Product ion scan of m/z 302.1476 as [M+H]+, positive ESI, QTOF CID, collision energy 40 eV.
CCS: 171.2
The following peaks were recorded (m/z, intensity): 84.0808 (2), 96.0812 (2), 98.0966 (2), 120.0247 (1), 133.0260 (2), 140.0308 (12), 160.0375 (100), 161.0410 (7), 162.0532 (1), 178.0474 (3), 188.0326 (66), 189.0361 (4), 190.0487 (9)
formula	C14H18F3N3O
name	1-{4-methyl-1-[2-methyl-5-(trifluoromethyl)pyridine-3-carbonyl]pyrrolidin-3-yl}methanamine
smiles	FC(F)(F)c1cnc(C)c(C(=O)N2CC(C)C(CN)C2)c1
